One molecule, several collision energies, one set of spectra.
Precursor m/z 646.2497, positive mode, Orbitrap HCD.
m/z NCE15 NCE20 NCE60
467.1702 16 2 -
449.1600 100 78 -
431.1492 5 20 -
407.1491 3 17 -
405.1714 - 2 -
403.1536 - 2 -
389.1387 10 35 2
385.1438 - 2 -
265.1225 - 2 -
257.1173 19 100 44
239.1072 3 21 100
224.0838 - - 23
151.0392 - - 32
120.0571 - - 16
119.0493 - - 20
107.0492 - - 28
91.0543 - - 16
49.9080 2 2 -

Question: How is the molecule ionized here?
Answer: [M+NH4]+
Question: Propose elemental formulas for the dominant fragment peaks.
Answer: 467.1702 C26H27O8+; 449.1600 C26H25O7+; 431.1492 C26H23O6+; 407.1491 C24H23O6+; 389.1387 C24H21O5+; 151.0392 C8H7O3+; 107.0492 C7H7O+; 91.0543 C7H7+
Question: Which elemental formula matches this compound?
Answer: C32H36O13
Question: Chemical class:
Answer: Phenylpropanoids and polyketides / Macrolides and analogues
Question: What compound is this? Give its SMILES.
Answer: CC=C1C(OC2OC(CO)C(O)C(O)C2O)OC=C2C(=O)OCCc3ccc(O)c(c3)Oc3ccc(cc3)CCOC(=O)CC21
